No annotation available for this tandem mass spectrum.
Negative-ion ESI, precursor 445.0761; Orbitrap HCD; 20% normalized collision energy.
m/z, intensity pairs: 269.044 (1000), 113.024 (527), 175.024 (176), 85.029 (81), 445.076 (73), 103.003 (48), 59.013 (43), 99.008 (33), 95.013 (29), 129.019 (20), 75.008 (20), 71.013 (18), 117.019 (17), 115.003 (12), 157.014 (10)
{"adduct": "[M-H]-", "formula": "C21H18O11", "name": "apigenin-7-O-glucuronide", "smiles": "O=C(O)C1OC(Oc2cc(O)c3c(=O)cc(-c4ccc(O)cc4)oc3c2)C(O)C(O)C1O"}
